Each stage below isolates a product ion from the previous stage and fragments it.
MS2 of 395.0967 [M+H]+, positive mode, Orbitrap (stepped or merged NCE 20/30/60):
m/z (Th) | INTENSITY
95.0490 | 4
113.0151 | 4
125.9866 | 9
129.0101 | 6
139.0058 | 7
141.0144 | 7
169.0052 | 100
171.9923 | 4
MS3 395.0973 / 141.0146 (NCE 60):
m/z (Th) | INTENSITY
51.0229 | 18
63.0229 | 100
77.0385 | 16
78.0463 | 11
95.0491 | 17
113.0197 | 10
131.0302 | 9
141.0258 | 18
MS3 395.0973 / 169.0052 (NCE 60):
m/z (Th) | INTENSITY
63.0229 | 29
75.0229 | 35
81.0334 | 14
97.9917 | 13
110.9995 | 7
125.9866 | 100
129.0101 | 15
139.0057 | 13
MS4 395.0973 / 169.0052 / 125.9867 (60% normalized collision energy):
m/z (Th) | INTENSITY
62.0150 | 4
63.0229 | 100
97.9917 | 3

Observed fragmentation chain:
C19H18ClF2N2O3+, minus C12H15ClN2O2 gives C7H3F2O+
C19H18ClF2N2O3+, minus C11H12F2N2O gives C8H6ClO2+, minus C2H3O gives C6H3ClO+
Formula	C19H17ClF2N2O3
Smiles	COc1ccc(Cl)cc1C(=O)N1CCN(C(=O)c2ccc(F)cc2F)CC1
